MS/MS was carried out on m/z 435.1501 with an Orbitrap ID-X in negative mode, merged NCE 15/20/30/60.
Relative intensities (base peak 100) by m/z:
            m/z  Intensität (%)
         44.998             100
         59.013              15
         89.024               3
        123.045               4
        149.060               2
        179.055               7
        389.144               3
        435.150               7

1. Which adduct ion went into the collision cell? [M+HCOO]-
2. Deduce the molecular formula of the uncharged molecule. C17H26O10
3. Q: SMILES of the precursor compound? CC(=O)OC1(C)CCC2(O)C=COC(OC3OC(CO)C(O)C(O)C3O)C21
4. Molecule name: reptoside
5. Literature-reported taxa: Ajuga reptans, Ajuga decumbens, Betonica officinalis and 5 more
